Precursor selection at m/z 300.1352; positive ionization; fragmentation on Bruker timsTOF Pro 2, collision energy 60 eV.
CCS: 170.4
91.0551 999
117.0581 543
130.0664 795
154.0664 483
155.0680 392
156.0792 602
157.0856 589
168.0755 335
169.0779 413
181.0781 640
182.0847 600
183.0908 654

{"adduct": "[M+H]+", "candidate_formulas": "C9H23ClN5O2P (+0.4 ppm), C16H17N3O3 (+3.1 ppm), C10H18N7O2P (+6.6 ppm), C9H14FN9O2 (+8.3 ppm); 31 CHNOPSFCl formulas within 10 ppm", "formula": "C16H17N3O3", "rdbe": "10", "groups": "ester, amide, benzene ring, pyrazole", "smiles": "Cc1ccccc1-n1ncc(C(=O)OCC(N)=O)c1C1CC1"}
